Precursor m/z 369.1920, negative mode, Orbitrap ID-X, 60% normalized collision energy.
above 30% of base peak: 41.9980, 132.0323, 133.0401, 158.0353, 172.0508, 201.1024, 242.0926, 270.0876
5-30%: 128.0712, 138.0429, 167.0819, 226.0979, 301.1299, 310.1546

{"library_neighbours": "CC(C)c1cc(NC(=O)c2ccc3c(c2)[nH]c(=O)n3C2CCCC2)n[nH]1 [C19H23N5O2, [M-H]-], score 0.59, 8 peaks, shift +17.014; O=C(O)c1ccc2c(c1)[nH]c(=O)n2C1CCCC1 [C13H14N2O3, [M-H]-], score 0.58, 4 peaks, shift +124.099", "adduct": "[M-H]-", "candidate_formulas": "C17H32F2O4S (+0.9 ppm), C16H30F3N2O2P (-1.1 ppm), C10H24F2N10O3 (-2.2 ppm), C20H26N4O3 (-3.3 ppm), C17H36Cl2N2S (+4.5 ppm); 29 CHNOPSFCl formulas within 5 ppm", "formula": "C20H26N4O3", "smiles": "CNC(=O)C1CCCCN1C(=O)c1ccc2c(c1)[nH]c(=O)n2C1CCCC1"}
